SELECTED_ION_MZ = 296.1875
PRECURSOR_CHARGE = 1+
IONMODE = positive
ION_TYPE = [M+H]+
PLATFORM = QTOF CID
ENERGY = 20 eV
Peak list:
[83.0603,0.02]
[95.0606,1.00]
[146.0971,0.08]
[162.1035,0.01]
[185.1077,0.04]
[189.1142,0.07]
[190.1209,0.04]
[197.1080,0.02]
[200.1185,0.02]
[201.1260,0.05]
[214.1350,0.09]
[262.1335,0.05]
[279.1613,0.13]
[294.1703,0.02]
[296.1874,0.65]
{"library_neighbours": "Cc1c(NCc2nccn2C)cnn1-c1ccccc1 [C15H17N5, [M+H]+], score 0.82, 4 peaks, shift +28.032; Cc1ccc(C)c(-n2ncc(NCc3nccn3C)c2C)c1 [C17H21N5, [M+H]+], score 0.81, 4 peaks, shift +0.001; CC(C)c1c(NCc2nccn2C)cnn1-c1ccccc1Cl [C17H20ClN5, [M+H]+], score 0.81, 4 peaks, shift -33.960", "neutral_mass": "295.1797", "candidate_formulas": "C17H21N5 (+1.8 ppm), C14H22FN5O (-2.1 ppm), C14H27F2NOS (+7.1 ppm), C12H27FN3O2P (-7.7 ppm); 15 CHNOPSFCl formulas within 10 ppm", "formula": "C17H21N5", "groups": "benzene ring; imidazole; pyrazole", "smiles": "CCc1c(NCc2cn(C)cn2)cnn1-c1ccccc1C"}
